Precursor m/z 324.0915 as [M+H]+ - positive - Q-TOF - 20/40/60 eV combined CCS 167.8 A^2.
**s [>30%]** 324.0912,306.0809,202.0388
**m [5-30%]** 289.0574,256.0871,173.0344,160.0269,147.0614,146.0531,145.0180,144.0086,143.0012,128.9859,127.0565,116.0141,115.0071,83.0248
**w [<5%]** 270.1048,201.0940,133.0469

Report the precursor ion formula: C15H16ClFN3O2+. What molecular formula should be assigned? C15H15ClFN3O2. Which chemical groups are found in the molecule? alcohol, methoxy, aniline nitrogen, benzene ring, pyrrolidine, pyrimidine, aryl fluoride. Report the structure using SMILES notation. COc1ncc(Cl)c(N2CC(O)CC2c2ccc(F)cc2)n1.
